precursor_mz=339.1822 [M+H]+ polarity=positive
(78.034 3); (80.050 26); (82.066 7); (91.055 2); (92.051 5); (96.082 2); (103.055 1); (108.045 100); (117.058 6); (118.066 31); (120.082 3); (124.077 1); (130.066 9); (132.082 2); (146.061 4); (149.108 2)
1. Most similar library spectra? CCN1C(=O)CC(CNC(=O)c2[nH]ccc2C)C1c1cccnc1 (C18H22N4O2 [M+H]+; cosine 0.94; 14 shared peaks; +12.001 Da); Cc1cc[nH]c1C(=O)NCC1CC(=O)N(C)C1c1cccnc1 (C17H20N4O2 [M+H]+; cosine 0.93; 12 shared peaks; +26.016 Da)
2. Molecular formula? C19H22N4O2
3. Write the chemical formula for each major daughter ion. 146.061 C9H8NO+, 130.066 C9H8N+, 118.066 C8H8N+, 117.058 C8H7N+, 108.045 C6H6NO+, 92.051 C6H6N+, 82.066 C5H8N+, 80.050 C5H6N+
4. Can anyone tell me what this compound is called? N-{[(2R,3S)-1-cyclopropyl-5-oxo-2-(pyridin-3-yl)pyrrolidin-3-yl]methyl}-3-methyl-1H-pyrrole-2-carboxamide
5. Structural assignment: Cc1cc[nH]c1C(=O)NCC1CC(=O)N(C2CC2)C1c1cccnc1
6. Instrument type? Bruker timsTOF Pro 2
7. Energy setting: 60 eV
8. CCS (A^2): 185.4
